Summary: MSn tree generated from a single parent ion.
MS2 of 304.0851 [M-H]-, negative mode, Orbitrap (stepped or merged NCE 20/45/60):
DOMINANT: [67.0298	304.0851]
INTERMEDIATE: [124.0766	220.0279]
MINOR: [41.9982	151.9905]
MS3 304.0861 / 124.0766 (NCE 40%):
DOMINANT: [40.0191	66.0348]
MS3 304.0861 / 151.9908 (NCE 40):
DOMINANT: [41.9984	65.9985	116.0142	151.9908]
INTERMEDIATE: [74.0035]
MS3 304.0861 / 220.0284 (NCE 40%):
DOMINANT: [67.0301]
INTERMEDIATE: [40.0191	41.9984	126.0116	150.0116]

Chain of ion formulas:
C15H15ClN3O2-, minus C8H12N2O gives C7H3ClNO-
C15H15ClN3O2-, minus C5H8O gives C10H7ClN3O-
Neutral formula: C15H16ClN3O2
Suggested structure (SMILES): O=C(Nc1cccc(Cl)c1)c1ccnn1C1CCOCC1
